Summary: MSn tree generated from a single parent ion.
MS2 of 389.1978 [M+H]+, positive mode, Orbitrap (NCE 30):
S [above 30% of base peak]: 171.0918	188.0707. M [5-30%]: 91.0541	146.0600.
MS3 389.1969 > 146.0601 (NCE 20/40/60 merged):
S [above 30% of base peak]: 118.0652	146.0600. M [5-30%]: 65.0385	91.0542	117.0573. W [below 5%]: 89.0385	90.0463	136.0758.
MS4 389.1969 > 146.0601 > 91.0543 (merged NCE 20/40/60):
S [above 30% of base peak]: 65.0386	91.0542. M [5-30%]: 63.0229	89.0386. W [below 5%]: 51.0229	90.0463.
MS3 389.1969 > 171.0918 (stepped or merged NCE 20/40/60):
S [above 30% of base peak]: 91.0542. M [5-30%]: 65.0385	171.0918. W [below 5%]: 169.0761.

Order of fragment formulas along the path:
C23H25N4O2+ -(C14H17N3O)-> C9H8NO+ -(C2HNO)-> C7H7+
C23H25N4O2+ -(C12H14N2O2)-> C11H11N2+
Empirical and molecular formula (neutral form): C23H24N4O2
Tentative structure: CC(=O)N1CCc2cc(C(=O)N(C)Cc3nccn3Cc3ccccc3)ccc21
